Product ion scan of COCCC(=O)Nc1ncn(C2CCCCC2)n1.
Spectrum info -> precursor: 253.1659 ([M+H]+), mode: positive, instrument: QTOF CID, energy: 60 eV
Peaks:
strong (>30%): 85.051 [C2H5N4+]
medium (5-30%): 97.051 [C3H5N4+] 111.031 [C3H3N4O+]
weak (<5%): 86.048 121.051 [C5H5N4+]
